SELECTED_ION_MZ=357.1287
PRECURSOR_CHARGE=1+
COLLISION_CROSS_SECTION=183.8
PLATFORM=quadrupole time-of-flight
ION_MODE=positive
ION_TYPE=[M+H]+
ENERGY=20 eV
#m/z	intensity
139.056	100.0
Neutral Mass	356.1206
Formula	C16H21FN2O4S
Fragments	139.056 C8H8FO+
Rdbe	7
Smiles	COc1ccc(CN(C)Cc2ccc(S(=O)(=O)N(C)C)o2)cc1F
Name	5-({[(3-fluoro-4-methoxyphenyl)methyl](methyl)amino}methyl)-N,N-dimethylfuran-2-sulfonamide
